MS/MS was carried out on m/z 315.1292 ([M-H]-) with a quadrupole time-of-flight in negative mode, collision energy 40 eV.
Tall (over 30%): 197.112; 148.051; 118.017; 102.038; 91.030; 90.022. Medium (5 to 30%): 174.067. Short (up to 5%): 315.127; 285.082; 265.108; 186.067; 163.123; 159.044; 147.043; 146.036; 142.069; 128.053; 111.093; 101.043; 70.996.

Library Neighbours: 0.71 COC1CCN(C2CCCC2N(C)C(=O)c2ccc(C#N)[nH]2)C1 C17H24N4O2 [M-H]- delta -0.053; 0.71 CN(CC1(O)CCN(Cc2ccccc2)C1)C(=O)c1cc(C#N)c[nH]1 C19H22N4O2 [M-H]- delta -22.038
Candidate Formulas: C16H20N4OS (+2.2 ppm), C13H18F6N2 (-3.0 ppm), C12H20N4O6 (-5.7 ppm), C12H26ClFN2O2S (-7.2 ppm), C8H19ClF2N8O (+8.3 ppm); 44 CHNOPSFCl formulas within 10 ppm
Formula: C16H20N4OS
Precursor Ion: C16H19N4OS-
Groups: amide; nitrile; thiazole
Smiles: C(#N)c1c[nH]c(C(=O)N(C)C(C)c2sc(C(C)C)nc2C)c1
